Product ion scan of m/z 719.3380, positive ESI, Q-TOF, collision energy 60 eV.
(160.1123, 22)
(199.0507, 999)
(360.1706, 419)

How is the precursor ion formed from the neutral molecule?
[2M+H]+
MolecularFormula:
C22H21N3O2
Output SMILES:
O=C(c1cccc(Oc2cnccn2)c1)N1CCCC1Cc1ccccc1
